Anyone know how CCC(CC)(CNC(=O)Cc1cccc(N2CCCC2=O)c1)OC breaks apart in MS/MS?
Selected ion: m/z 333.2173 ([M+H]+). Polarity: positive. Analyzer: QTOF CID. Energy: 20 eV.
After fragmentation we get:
100.1115 11, 159.0809 4, 174.0926 4, 175.0971 5, 202.0882 43, 203.0870 4, 218.0986 5, 219.1133 63, 219.1206 8, 221.1159 3, 301.1952 100, 302.1887 10
